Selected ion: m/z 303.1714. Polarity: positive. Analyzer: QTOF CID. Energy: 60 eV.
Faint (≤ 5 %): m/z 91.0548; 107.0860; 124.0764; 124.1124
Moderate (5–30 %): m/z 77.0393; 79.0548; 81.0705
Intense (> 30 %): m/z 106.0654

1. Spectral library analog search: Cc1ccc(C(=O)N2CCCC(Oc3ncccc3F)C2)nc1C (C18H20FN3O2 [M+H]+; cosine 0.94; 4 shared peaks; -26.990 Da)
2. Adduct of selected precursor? [M+H]+
3. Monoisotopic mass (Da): 302.1630
4. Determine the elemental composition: C17H22N2O3
5. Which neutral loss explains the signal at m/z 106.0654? C10H15NO3
6. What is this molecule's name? 1-(4-ethylpyridine-2-carbonyl)-octahydro-1H-indole-2-carboxylic acid
7. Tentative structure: CCc1ccnc(C(=O)N2C(C(=O)O)CC3CCCCC32)c1
